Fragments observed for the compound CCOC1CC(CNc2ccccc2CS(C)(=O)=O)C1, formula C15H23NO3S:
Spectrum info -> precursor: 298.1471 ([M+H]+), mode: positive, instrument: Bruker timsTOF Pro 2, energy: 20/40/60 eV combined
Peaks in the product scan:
m/z=91.0548; i=33; ann=C7H7+ / m/z=118.0657; i=44; ann=C8H8N+ / m/z=130.0658; i=41; ann=C9H8N+ / m/z=131.0733; i=21; ann=C9H9N+ / m/z=157.0893; i=20; ann=C11H11N+ / m/z=172.1129; i=89; ann=C12H14N+ / m/z=218.1549; i=100; ann=C14H20NO+ / m/z=252.1064; i=18; ann=C13H18NO2S+
